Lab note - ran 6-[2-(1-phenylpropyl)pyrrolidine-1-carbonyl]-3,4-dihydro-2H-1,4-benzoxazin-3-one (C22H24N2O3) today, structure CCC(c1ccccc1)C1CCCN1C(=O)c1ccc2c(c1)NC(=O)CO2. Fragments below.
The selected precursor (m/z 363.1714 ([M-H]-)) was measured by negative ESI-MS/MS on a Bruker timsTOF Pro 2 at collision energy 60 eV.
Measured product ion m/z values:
93.036 2
117.022 14
118.030 13
119.038 66
133.054 3
146.023 2
147.033 100
173.035 7
174.044 3
185.035 9
187.052 9
200.059 37
213.068 17
215.046 4
215.084 76
243.078 31
